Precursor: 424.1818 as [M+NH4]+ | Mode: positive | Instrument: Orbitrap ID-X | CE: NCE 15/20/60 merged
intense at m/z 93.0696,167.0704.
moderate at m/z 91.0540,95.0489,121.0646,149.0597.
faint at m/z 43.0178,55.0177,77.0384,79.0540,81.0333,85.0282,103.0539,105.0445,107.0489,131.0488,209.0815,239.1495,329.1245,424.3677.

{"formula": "C17H26O11", "smiles": "CC(=O)OC1(C)CC(O)C2(O)C=COC(OC3OC(CO)C(O)C(O)C3O)C12", "name": "8-O-Acetylharpagide", "reported_from": "Ajuga decumbens, Ajuga reptans, Scrophularia scorodonia, Ajuga taiwanensis and others"}
